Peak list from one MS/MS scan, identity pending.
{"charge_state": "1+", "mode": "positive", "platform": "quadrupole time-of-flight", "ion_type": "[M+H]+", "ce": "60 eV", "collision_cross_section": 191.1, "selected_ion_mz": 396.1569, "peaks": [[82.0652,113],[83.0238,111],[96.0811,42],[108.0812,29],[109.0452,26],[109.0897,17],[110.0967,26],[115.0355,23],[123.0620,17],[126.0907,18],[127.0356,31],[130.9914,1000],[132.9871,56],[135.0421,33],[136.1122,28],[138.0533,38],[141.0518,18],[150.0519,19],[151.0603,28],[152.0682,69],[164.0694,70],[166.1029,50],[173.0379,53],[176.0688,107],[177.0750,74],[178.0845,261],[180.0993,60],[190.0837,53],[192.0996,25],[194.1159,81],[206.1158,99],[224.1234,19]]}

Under [M+H]+, neutral M equals 396.1569 - 1.0073 = 395.1496 Da.
Mass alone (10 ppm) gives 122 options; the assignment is C16H24F3N3O3S, error +1.5 ppm, RDBE 5.
Main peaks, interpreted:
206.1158 C10H15F3N+, loss of C6H10N2O3S
178.0845 C8H11F3N+, loss of C8H14N2O3S
176.0688 C8H9F3N+, loss of C8H16N2O3S
130.9914 C3H3N2O2S+, loss of C13H22F3NO
82.0652 C5H8N+, loss of C11H17F3N2O3S
Give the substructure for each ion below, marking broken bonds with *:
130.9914 *n1cc(S(*)(=O)=O)cn1
Match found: C16H24F3N3O3S / CC(C)n1cc(S(=O)(=O)N2CCC(C(F)(F)F)C3(CCOCC3)C2)cn1
